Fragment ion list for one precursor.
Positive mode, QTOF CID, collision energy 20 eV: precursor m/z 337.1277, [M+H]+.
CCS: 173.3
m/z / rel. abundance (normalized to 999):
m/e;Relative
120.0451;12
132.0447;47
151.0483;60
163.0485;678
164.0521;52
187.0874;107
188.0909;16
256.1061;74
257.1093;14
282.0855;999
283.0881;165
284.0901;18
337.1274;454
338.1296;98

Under [M+H]+, neutral M equals 337.1277 - 1.0073 = 336.1204 Da.
Accurate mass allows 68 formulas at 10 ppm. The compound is C16H15F3N4O (+1.9 ppm, 10 rings plus double bonds).
Consistent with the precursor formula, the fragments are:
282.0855 C13H11F3N3O+, loss of C3H5N
256.1061 C12H13F3N3+, loss of C4H3NO
187.0874 C11H11N2O+, loss of C5H5F3N2
163.0485 C6H6F3N2+, loss of C10H10N2O
151.0483 C5H6F3N2+, loss of C11H10N2O
Substructures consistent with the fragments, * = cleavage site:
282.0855 *C(=O)c1ccccc1NCc1nccn1CC(F)(F)F
256.1061 *c1ccccc1NCc1nccn1CC(F)(F)F
187.0874 *CNc1ccccc1C(=O)NCC#C
163.0485 *Cc1nccn1CC(F)(F)F
So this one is N-(prop-2-yn-1-yl)-2-({[1-(2,2,2-trifluoroethyl)-1H-imidazol-2-yl]methyl}amino)benzamide, C16H15F3N4O, with SMILES C#CCNC(=O)c1ccccc1NCc1nccn1CC(F)(F)F.
